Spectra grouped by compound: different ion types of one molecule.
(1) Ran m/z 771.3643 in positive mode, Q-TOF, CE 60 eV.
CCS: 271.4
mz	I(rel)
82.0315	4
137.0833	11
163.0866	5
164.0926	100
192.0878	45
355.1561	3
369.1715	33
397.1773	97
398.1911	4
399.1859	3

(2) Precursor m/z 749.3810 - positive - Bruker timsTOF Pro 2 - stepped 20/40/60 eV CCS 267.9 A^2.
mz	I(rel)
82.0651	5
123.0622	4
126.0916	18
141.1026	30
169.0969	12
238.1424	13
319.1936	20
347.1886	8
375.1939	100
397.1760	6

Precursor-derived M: 374.1875 from 771.3643 as [2M+Na]+; 374.1869 from 749.3810 as [2M+H]+.
Which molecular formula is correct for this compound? C18H23FN6O2. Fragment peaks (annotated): from the [2M+H]+ precursor, 375.1939 C18H24FN6O2+, 169.0969 C8H13N2O2+, 141.1026 C7H13N2O+, 126.0916 C7H12NO+, 82.0651 C5H8N+. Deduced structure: Cc1nnnn1C(Cc1ccc(F)cc1)C(=O)N1CCC(CC(N)=O)CC1. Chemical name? 2-{1-[3-(4-fluorophenyl)-2-(5-methyl-1H-1,2,3,4-tetrazol-1-yl)propanoyl]piperidin-4-yl}acetamide.
